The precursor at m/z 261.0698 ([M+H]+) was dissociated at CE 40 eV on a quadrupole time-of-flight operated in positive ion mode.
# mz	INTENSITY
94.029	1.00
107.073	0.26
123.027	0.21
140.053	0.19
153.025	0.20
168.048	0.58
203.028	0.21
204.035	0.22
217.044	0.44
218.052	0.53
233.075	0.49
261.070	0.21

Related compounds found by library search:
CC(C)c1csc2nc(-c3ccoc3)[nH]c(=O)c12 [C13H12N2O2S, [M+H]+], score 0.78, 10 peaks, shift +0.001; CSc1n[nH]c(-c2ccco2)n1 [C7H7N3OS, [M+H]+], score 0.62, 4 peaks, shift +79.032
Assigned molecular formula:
C13H12N2O2S
Candidate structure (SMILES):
c1occc1-c1nc2sc(C)c(CC)c2c(=O)[nH]1
